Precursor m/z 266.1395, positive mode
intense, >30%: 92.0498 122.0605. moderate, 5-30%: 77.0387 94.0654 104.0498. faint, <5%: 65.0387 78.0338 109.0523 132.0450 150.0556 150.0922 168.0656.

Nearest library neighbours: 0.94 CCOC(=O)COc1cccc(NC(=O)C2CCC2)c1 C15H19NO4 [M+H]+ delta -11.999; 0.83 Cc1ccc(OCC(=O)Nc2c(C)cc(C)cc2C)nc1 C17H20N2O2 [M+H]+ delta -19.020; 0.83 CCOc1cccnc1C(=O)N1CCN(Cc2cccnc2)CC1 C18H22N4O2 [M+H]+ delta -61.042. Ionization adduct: [M+H]+. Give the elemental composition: C14H19NO4. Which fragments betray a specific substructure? 77.0387 = phenyl. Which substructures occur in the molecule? ester; amide; benzene ring. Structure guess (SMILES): CCOC(=O)COc1cccc(NC(=O)C(C)C)c1. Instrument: Bruker timsTOF Pro 2. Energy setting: 40 eV. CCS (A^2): 161.8.
